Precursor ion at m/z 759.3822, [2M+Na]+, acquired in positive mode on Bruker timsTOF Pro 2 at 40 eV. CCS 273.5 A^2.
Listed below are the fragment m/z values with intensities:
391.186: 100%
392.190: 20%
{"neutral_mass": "368.1961", "formula": "C19H24N6O2", "fragments": "391.186 C19H24N6NaO2+"}
